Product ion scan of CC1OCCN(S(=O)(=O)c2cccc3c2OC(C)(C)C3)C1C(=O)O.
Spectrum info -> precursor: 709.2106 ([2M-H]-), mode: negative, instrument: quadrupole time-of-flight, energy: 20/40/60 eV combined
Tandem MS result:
354.1023:999 310.1124:312 266.0861:90 211.0435:212 210.0367:55 162.0693:116 147.0814:37 146.0742:21
